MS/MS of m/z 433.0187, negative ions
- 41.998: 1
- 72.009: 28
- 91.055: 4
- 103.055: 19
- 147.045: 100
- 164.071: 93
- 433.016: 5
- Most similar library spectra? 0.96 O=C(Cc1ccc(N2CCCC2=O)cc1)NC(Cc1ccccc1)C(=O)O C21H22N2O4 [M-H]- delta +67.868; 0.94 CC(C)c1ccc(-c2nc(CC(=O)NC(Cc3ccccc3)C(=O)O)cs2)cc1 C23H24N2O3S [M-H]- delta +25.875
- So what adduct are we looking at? [M-H]-
- Elemental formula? C20H16Cl2N2O3S
- Molecular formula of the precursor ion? C20H15Cl2N2O3S-
- Functional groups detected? carboxylic acid, amide, benzene ring, thiazole, aryl chloride
- Resolved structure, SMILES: C(=O)(Cc1csc(-c2c(Cl)cccc2Cl)n1)NC(Cc1ccccc1)C(=O)O
- Which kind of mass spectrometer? Orbitrap ID-X, MSn scans merged into one pseudo-MS2
- CE: stepped or merged NCE 20/30/40/60
